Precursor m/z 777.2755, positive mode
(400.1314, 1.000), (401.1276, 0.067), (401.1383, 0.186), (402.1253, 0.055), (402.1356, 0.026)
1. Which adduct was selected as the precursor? [2M+Na]+
2. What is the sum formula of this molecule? C19H19N7S
3. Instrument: Bruker timsTOF Pro 2
4. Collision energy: 40 eV
5. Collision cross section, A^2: 285.4
